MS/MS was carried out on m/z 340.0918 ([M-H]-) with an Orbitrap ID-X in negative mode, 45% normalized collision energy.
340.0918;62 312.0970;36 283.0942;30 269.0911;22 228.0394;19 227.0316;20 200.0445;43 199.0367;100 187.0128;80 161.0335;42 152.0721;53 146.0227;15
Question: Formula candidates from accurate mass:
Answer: C15H14F3N3O3 (+1.0 ppm), C11H24N3O3PS2 (-1.7 ppm), C18H16FN3OS (-2.2 ppm); 40 CHNOPSFCl formulas within 5 ppm
Question: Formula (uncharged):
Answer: C15H14F3N3O3
Question: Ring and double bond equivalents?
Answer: 9
Question: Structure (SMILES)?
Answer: O=C(Nc1ccc(C(F)(F)F)nc1)c1coc(C2CCOCC2)n1
